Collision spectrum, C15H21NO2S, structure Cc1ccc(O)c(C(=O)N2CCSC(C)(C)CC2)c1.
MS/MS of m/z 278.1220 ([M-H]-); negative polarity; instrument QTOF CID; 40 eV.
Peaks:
106.0431: 4 = C7H6O-
107.0502: 100 = C7H7O-
144.0842: 5 = C7H14NS-
149.0606: 16 = C9H9O2-
176.0714: 98 = C10H10NO2-
Collision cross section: 166.7
